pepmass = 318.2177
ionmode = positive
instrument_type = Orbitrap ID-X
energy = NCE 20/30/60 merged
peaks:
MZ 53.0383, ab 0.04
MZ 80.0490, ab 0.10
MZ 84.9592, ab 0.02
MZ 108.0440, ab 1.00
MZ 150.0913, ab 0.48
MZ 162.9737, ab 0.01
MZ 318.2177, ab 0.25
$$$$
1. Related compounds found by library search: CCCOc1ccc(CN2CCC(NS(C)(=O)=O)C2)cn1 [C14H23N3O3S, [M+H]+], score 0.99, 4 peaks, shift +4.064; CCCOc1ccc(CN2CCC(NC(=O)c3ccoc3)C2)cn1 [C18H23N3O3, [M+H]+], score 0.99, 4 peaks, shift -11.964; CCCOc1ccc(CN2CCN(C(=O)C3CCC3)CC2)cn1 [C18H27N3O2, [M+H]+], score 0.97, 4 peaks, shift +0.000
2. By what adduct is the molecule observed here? [M+H]+
3. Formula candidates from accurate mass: C18H27N3O2 (+0.3 ppm), C8H25F2N9O2 (+1.6 ppm), C11H27N9S (-1.9 ppm), C13H28ClN7 (+3.0 ppm), C15H28FN3O3 (-3.3 ppm); 7 CHNOPSFCl formulas within 5 ppm
4. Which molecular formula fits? C18H27N3O2
5. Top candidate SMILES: CCCOc1ccc(CN2CCC(NC(=O)C3CCC3)C2)cn1
6. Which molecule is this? N-{1-[(6-PROPOXYPYRIDIN-3-YL)METHYL]PYRROLIDIN-3-YL}CYCLOBUTANECARBOXAMIDE
